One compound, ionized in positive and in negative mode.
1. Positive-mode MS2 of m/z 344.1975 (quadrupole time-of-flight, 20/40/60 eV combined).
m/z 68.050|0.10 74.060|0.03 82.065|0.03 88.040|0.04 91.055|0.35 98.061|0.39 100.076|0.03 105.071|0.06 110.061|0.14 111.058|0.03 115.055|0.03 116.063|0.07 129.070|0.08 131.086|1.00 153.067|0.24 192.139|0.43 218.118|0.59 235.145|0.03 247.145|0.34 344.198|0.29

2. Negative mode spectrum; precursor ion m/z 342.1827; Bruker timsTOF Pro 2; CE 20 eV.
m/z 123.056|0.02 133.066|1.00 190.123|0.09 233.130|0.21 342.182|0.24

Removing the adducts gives 343.1902 from 344.1975 as [M+H]+; 343.1900 from 342.1827 as [M-H]-.
Which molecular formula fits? C19H25N3O3
Write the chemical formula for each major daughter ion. from the [M-H]- precursor, 233.130 C13H17N2O2-; 190.123 C12H16NO-; 133.066 C9H9O-
What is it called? N-[(3,5-dimethyl-1,2-oxazol-4-yl)methyl]-2-(2-phenylethyl)morpholine-4-carboxamide
Connectivity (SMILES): c1(C)noc(C)c1CNC(=O)N1CCOC(CCc2ccccc2)C1
